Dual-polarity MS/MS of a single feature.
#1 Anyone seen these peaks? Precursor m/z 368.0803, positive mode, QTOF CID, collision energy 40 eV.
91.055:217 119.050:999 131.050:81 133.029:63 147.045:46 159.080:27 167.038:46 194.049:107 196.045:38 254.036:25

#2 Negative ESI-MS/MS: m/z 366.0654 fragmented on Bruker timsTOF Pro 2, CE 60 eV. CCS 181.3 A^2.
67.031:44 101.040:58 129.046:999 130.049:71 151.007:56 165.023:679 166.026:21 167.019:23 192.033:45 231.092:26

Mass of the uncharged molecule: 367.0730 from 368.0803 as [M+H]+, 367.0727 from 366.0654 as [M-H]-.
Q: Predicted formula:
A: C19H14ClN3O3
Q: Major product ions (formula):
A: from the [M+H]+ precursor, 194.049 C9H9ClN3+, 133.029 C8H5O2+, 131.050 C9H7O+, 119.050 C8H7O+, 91.055 C7H7+
Q: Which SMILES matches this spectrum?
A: O=C1OC(C(=O)Nc2cc(Cl)ccc2-n2cccn2)Cc2ccccc21
